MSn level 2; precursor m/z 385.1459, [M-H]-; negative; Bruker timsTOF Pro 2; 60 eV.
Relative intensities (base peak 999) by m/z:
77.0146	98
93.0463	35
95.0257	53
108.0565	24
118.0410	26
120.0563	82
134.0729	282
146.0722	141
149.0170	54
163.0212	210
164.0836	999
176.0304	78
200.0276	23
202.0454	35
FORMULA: C18H22N6O2S
SMILES: OCCn1nc(-c2cccs2)cc1NCc1cnc(N2CCOCC2)nc1
NAME: 2-[5-({[2-(morpholin-4-yl)pyrimidin-5-yl]methyl}amino)-3-(thiophen-2-yl)-1H-pyrazol-1-yl]ethan-1-ol
